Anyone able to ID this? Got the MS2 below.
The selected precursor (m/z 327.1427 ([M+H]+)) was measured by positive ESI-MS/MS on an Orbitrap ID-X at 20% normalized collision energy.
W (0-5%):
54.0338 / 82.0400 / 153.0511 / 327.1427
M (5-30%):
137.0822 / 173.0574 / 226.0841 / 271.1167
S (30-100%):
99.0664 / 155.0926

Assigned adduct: [M+H]+. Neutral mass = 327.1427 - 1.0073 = 326.1354 Da.
Formula: C15H17F3N4O, -0.1 ppm, RDBE 8 (one of 26 candidates at 5 ppm).
Assign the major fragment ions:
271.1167 C12H14F3N4+, loss of C3H4O
173.0574 C9H8F3+, loss of C6H10N4O
155.0926 C6H11N4O+, loss of C9H7F3
137.0822 C6H9N4+, loss of C9H9F3O
99.0664 C3H7N4+, loss of C12H11F3O
54.0338 C3H4N+, loss of C12H14F3N3O
Structural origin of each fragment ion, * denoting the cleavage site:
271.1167 *NCc1cn(C(C)c2ccc(C(F)(F)F)cc2)nn1
173.0574 *C(C)c1ccc(C(F)(F)F)cc1
155.0926 *n1cc(CNC(=O)CC)nn1
99.0664 *NCc1cn(*)nn1
Taken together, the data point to CCC(=O)NCc1cn(C(C)c2ccc(C(F)(F)F)cc2)nn1 (C15H17F3N4O).
